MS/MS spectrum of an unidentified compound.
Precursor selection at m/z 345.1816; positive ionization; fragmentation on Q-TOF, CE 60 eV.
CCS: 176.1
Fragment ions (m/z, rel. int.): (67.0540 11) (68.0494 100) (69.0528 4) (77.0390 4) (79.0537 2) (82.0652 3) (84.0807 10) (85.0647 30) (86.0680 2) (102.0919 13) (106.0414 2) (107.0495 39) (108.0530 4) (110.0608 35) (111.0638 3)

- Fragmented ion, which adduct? [M+H]+
- what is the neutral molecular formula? C19H24N2O4
- Write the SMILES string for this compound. Cc1noc(C)c1COc1ccc(CC(=O)NCC2CCCO2)cc1
